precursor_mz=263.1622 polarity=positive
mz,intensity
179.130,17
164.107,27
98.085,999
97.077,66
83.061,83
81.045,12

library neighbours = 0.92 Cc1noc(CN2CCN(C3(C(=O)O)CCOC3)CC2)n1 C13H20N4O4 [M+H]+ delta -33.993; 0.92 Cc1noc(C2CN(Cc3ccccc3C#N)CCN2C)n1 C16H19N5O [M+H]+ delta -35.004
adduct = [M+H]+
formula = C12H18N6O
rdbe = 7
smiles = Cc1noc(C2CN(Cc3cc[nH]n3)CCN2C)n1
instrument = Bruker timsTOF Pro 2
collision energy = 40 eV
ccs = 156.8
